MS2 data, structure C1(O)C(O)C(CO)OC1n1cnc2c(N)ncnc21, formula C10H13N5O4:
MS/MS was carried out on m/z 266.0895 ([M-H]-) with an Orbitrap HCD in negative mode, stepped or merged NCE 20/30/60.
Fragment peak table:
134.0467 100 C5H4N5-
107.0357 15
266.0883 13 C10H12N5O4-
176.0572 5 C7H6N5O-
92.0248 4
234.0623 2 C9H8N5O3-
